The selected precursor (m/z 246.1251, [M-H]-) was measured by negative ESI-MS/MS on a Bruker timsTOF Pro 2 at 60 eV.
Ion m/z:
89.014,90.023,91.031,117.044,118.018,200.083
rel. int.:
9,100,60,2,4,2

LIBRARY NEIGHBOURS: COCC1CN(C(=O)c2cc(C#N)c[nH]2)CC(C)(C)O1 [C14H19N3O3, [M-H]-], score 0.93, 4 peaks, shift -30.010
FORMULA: C13H17N3O2
FRAGMENTS: 118.018 C6H2N2O-; 91.031 C5H3N2-; 90.023 C5H2N2-; 89.014 C5HN2-
SMILES: N#Cc1c[nH]c(C(=O)N2CCCCC2CCO)c1
NAME: 5-[2-(2-hydroxyethyl)piperidine-1-carbonyl]-1H-pyrrole-3-carbonitrile
